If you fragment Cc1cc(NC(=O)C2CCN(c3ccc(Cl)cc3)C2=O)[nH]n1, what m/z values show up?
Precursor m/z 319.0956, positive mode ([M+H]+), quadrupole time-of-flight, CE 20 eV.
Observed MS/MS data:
98.0721	100% = C4H8N3+
192.0776	18% = C9H10N3O2+
194.0379	7% = C10H9ClNO+
222.0325	10% = C11H9ClNO2+
301.0862	36% = C15H14ClN4O+
319.0966	80% = C15H16ClN4O2+
